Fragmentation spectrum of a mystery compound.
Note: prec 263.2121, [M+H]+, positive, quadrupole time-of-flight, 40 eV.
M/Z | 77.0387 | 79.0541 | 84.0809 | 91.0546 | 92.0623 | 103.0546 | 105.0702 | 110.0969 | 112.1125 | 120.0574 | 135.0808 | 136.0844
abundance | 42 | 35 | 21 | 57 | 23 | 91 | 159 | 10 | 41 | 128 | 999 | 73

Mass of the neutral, [M+H]+ basis: 263.2121 - 1.0073 = 262.2048 Da
Mass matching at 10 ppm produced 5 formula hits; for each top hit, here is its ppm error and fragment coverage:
C16H26N2O +1.2 ppm, 94%
C13H27FN2O2 -3.2 ppm, 4%
C14H31O2P -5.1 ppm, 0%
C15H31ClO -5.8 ppm, 0%
C9H23FN8 +7.1 ppm, 8%
Given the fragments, C16H26N2O is the most plausible formula (+1.2 ppm; RDBE 5).
Going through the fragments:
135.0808 C9H11O+, loss of C7H16N2
120.0574 C8H8O+, loss of C8H19N2
105.0702 C8H9+, loss of C8H18N2O
103.0546 C8H7+, loss of C8H20N2O
91.0546 C7H7+, loss of C9H20N2O; benzyl/tropylium
Suggested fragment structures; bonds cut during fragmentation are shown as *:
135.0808 *Cc1ccc(C)c(OC)c1
120.0574 *c1ccc(C)c(OC)c1
105.0702 *Cc1ccc(C)c(*)c1
103.0546 *Cc1ccc(C)c(*)c1
ID: COc1cc(CN2CCCCC2C(C)N)ccc1C  FORMULA: C16H26N2O
